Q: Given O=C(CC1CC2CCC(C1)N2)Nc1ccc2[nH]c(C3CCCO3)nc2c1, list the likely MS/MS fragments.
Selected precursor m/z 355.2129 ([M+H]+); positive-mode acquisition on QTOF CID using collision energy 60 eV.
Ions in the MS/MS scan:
79.055; 42
81.071; 57
93.070; 54
109.102; 52
124.113; 92
147.079; 47
152.107; 82
173.096; 49
184.087; 39
186.103; 100
202.100; 59
204.113; 66
